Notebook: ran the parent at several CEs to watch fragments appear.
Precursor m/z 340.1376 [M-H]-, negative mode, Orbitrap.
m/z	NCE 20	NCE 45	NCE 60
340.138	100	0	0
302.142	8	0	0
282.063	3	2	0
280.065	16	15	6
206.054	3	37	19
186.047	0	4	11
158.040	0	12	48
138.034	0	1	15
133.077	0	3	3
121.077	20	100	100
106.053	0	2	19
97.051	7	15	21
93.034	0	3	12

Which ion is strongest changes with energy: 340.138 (C18H16F2N5-) at the low end, 121.077 (C7H9N2-) at the high end.
Question: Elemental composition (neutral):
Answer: C18H17F2N5
Question: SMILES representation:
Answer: Fc1cccc(F)c1-c1ccc(N2CCC(c3ncc[nH]3)CC2)nn1
